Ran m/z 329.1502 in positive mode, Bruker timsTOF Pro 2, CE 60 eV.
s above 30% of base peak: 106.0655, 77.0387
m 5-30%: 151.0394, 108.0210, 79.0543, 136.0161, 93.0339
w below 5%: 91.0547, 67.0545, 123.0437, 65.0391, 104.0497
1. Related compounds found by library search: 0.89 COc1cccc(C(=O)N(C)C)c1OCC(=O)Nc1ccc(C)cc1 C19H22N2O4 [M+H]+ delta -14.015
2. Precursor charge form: [M+H]+
3. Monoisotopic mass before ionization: 328.1423
4. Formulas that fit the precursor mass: C18H20N2O4 (+1.9 ppm), C10H24N4O6S (+3.9 ppm), C19H21FN2S (+6.0 ppm), C12H25ClN2O6 (+8.6 ppm); 50 CHNOPSFCl formulas within 10 ppm
5. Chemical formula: C18H20N2O4
6. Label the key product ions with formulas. 151.0394 C8H7O3+; 106.0655 C7H8N+; 93.0339 C6H5O+; 79.0543 C6H7+; 77.0387 C6H5+
7. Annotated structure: c1ccc(OC)c(OCC(=O)Nc2ccccc2)c1C(=O)N(C)C
